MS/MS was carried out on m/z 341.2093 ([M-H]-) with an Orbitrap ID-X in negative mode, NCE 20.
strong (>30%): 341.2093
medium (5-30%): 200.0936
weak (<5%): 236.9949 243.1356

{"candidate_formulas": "C14H31FN2O6 (-0.1 ppm), C18H26N6O (-0.7 ppm), C20H29F3O (-1.4 ppm), C17H30N2O5 (+3.2 ppm); 12 CHNOPSFCl formulas within 5 ppm", "formula": "C18H26N6O", "fragments": "243.1356 C12H15N6-; 200.0936 C10H10N5-", "rdbe": "9", "groups": "amide, pyridine", "smiles": "c1cc(C)nc(Nc2ccc(NCCNC(=O)C(CC)CC)nn2)c1"}
